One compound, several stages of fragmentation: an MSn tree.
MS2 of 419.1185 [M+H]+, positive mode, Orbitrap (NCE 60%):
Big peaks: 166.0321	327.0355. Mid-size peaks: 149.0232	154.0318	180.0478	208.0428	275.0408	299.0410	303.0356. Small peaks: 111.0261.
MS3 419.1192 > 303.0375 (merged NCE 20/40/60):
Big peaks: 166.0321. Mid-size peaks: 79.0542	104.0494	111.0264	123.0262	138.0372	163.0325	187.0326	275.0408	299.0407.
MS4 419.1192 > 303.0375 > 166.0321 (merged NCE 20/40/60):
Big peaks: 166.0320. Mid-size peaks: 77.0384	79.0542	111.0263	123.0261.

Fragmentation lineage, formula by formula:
C21H24ClN2O3S+ -(C6H12O2)-> C15H12ClN2OS+ -(C7H4ClN)-> C8H8NOS+
Which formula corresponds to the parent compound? C21H23ClN2O3S. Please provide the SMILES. Cc1sc2c(c1C)C(c1ccc(Cl)cc1)=NC(CC(=O)OC(C)(C)C)C(=O)N2.
